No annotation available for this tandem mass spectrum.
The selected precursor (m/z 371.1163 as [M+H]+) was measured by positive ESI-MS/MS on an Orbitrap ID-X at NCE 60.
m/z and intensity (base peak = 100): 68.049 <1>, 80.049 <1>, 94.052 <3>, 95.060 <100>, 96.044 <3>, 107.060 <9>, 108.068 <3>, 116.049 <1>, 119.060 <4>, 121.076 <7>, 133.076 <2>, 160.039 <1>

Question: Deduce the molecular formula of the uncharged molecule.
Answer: C18H18N4O3S
Question: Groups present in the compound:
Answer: aniline nitrogen; sulfonamide; benzene ring; pyridine; piperazine
Question: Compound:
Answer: 6-{[4-(PYRIDIN-2-YL)PIPERAZIN-1-YL]SULFONYL}-1,2-DIHYDROQUINOLIN-2-ONE
Question: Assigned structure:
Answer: O=c1ccc2cc(S(=O)(=O)N3CCN(c4ccccn4)CC3)ccc2[nH]1
